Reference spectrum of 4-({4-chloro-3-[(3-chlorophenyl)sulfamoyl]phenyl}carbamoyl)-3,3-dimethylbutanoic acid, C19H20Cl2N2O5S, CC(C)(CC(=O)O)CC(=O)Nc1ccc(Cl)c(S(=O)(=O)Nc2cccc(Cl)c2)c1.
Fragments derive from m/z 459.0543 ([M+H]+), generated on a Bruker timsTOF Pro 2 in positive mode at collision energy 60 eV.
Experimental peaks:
```text
(83.0496;19) <C5H7O+>
(92.0498;3) <C6H6N+>
(99.0001;6)
(126.0112;9) <C6H5ClN+>
(127.0190;100)
(142.0058;4)
(181.0696;3)
(201.0349;4)
(223.0767;5)
(244.0423;3)
```
Collision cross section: 200.7
